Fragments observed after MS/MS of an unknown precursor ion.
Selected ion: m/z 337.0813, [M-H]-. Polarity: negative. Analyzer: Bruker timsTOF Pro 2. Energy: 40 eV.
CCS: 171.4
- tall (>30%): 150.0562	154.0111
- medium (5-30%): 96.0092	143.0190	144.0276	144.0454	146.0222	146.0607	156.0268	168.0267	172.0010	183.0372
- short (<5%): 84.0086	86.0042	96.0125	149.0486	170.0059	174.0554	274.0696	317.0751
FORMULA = C16H13F3N2O3
SMILES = O=C(CN1C(=O)C2CC=CCC2C1=O)Nc1ccc(F)c(F)c1F
